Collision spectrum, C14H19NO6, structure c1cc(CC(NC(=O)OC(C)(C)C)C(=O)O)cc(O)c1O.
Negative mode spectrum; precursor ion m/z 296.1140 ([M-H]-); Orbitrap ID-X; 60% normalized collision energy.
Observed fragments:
intense (above 30% of base peak): m/z 72.0085 [C2H2NO2-]	100.0033 [C3H2NO3-]	123.0444 [C7H7O2-]	135.0444 [C8H7O2-]	160.0395 [C9H6NO2-]
moderate (5-30%): m/z 41.9980 [CNO-]	134.0365 [C8H6O2-]	151.0392 [C8H7O3-]	178.0500 [C9H8NO3-]
faint (below 5%): m/z 107.0495 [C7H7O-]	108.0449 [C6H6NO-]	109.0288 [C6H5O2-]	122.0367 [C7H6O2-]	132.0447 [C8H6NO-]	176.0342 [C9H6NO3-]
